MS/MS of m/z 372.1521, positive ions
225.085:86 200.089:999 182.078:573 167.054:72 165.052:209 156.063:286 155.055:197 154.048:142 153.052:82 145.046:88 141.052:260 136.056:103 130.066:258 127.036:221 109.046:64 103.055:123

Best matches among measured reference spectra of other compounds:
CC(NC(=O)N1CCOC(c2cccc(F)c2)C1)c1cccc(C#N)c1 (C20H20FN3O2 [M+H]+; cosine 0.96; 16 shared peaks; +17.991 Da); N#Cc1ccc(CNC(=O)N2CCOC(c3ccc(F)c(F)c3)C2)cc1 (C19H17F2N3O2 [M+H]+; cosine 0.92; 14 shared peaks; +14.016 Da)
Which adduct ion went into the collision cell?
[M+H]+
Calculate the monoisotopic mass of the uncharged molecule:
371.1445
Which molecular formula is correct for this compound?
C20H19F2N3O2
Assign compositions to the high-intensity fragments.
200.089 C10H12F2NO+, 182.078 C10H10F2N+, 165.052 C10H7F2+, 156.063 C8H8F2N+, 155.055 C8H7F2N+, 154.048 C8H6F2N+, 141.052 C8H7F2+, 127.036 C7H5F2+
Propose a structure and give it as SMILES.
CC(NC(=O)N1CCOC(c2ccc(F)c(F)c2)C1)c1cccc(C#N)c1
Known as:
N-[1-(3-cyanophenyl)ethyl]-2-(3,4-difluorophenyl)morpholine-4-carboxamide
Instrument:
Bruker timsTOF Pro 2
CE:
40 eV
CCS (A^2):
191.8
